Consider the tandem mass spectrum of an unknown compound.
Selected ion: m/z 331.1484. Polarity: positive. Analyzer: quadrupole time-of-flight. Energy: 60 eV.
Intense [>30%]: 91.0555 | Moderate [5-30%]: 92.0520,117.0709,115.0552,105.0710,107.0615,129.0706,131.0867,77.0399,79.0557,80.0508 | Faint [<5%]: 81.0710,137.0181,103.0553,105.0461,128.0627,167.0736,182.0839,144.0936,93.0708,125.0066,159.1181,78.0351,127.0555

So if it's [M+H]+, the molecule itself is 331.1484 - 1.0073 = 330.1411 Da.
Of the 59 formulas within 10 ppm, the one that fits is C18H22N2O2S (+2.8 ppm, RDBE 9).
How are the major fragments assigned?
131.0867 C10H11+, loss of C8H12N2O2S
129.0706 C10H9+, loss of C8H14N2O2S
117.0709 C9H9+, loss of C9H14N2O2S
115.0552 C9H7+, loss of C9H16N2O2S
107.0615 C6H7N2+, loss of C12H16O2S
105.0710 C8H9+, loss of C10H14N2O2S
91.0555 C7H7+, loss of C11H16N2O2S; benzyl/tropylium
Putative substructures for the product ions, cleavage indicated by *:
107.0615 *NCc1ccccn1
Our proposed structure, C1CCC(c2ccc(S(=O)(=O)NCc3ccccn3)cc2)CC1, matches the formula C18H22N2O2S.
